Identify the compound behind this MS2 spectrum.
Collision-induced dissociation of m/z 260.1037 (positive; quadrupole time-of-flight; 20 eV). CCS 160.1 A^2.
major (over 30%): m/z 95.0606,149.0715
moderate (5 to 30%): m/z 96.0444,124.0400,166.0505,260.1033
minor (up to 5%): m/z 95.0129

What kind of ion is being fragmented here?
[M+H]+
Give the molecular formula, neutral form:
C13H13N3O3
Key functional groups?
amide, pyridine, furan
Which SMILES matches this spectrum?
O=C(CCNC(=O)c1ccoc1)Nc1ccncc1
